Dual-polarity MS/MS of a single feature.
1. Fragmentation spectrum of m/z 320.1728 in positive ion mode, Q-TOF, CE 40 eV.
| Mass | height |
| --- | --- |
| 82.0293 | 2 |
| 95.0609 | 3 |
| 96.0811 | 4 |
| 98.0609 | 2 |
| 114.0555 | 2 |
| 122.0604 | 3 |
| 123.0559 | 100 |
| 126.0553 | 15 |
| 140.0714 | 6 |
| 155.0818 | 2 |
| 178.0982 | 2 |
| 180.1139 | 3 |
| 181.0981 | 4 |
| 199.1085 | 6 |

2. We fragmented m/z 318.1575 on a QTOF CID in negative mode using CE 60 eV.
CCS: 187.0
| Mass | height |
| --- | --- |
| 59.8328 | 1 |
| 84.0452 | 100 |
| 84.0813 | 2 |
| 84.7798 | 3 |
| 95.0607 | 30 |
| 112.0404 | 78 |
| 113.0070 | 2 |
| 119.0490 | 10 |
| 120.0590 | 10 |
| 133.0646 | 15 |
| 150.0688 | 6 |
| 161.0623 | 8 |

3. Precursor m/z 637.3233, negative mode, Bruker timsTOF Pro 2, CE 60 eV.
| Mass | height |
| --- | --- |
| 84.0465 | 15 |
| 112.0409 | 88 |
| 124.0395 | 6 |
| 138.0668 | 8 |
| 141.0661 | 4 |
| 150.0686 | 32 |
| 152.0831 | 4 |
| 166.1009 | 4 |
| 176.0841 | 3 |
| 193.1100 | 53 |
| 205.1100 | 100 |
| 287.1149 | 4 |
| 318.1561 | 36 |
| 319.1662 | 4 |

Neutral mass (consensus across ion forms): 319.1655 from 320.1728 as [M+H]+; 319.1648 from 318.1575 as [M-H]-; 319.1653 from 637.3233 as [2M-H]-
Q: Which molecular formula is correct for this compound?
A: C15H21N5O3
Q: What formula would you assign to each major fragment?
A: from the [M+H]+ precursor, 181.0981 C9H13N2O2+; 140.0714 C7H10NO2+; 126.0553 C6H8NO2+; 123.0559 C6H7N2O+; 96.0811 C6H10N+
Q: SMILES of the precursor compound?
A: CNC(=O)C1CC(=O)N(C2CN(C(=O)c3nc(C)[nH]c3C)C2)C1
